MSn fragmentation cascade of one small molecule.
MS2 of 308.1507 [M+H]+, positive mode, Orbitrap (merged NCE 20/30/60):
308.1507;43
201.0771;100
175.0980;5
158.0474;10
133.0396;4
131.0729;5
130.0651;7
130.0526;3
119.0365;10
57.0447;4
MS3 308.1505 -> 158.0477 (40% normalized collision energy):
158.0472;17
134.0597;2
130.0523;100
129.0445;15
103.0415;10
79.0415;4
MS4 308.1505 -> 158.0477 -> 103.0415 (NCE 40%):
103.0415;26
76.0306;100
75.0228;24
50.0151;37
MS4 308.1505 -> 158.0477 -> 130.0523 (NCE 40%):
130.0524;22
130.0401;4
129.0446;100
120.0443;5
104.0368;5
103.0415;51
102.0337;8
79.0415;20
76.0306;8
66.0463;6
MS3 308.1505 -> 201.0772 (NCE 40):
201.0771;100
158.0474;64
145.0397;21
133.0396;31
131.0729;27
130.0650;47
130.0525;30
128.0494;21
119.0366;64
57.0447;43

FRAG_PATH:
C17H18N5O+ -(C7H9N)-> C10H9N4O+
Which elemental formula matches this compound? C17H17N5O. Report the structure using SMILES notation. Cc1cn(-c2ccc(NC(=O)Nc3ccccc3C)cc2)nn1. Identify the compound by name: DDX3-IN-1.
